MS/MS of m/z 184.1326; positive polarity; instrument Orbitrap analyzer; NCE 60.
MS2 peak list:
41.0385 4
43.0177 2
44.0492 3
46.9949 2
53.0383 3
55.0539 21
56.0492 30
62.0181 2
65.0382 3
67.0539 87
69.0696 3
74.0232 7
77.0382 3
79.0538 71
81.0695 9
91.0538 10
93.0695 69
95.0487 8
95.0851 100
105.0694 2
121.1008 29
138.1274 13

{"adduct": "[M+H]+", "formula": "C10H17NO2", "smiles": "N1C(C(=O)O)CCC2CCCCC12"}
